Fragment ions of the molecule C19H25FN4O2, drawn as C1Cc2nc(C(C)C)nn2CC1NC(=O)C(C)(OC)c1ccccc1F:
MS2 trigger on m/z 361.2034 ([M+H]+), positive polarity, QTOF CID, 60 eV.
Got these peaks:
ion 75.0237: 7.8; ion 78.0347: 5.6; ion 91.0548: 5.3;
ion 95.0608: 6.5; ion 101.0392: 45.5; ion 103.0548: 8.4;
ion 121.0453: 100.0; ion 122.0718: 13.1; ion 123.0610: 6.2;
ion 125.0950: 17.7; ion 129.0452: 6.1; ion 138.1032: 13.8;
ion 148.0875: 30.6; ion 149.0944: 24.8; ion 152.1185: 4.9;
ion 153.0713: 22.7; ion 162.1028: 13.8; ion 164.1187: 62.8;
ion 175.0983: 8.2; ion 191.1296: 8.3
